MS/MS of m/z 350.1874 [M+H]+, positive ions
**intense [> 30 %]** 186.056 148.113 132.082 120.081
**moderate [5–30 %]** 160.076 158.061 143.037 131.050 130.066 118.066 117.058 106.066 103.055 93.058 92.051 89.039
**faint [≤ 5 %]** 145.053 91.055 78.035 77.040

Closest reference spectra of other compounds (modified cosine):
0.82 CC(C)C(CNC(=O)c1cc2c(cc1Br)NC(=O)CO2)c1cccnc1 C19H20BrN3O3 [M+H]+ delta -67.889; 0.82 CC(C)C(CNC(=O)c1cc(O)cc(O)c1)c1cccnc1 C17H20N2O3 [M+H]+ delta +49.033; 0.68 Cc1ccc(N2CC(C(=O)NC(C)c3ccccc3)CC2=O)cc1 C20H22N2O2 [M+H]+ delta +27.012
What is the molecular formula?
C21H23N3O2
Annotation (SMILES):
CC(C)C(CNC(=O)c1cn(C)c(=O)c2ccccc12)c1cccnc1
Which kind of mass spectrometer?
Bruker timsTOF Pro 2
Collision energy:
60 eV
CCS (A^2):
190.6
